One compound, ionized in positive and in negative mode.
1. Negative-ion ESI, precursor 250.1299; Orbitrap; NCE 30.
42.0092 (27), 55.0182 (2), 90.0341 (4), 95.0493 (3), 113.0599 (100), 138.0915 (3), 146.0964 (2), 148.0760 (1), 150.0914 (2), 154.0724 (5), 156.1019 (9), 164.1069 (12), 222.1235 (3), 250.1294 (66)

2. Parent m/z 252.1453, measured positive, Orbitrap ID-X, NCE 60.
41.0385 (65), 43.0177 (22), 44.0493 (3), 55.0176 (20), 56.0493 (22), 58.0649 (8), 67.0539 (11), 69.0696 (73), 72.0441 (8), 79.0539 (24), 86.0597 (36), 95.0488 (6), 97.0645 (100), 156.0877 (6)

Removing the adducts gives 251.1372 from 250.1299 as [M-H]-, 251.1380 from 252.1453 as [M+H]+.
Question: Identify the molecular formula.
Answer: C11H17N5O2
Question: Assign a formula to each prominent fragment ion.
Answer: from the [M+H]+ precursor, 97.0645 C6H9O+, 86.0597 C4H8NO+, 79.0539 C6H7+, 69.0696 C5H9+, 41.0385 C3H5+
Question: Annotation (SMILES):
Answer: O=C(C1CC1(C)C)N1CCOC(c2nn[nH]n2)C1
Question: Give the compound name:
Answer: 4-[(1S)-2,2-dimethylcyclopropanecarbonyl]-2-(1H-1,2,3,4-tetrazol-5-yl)morpholine
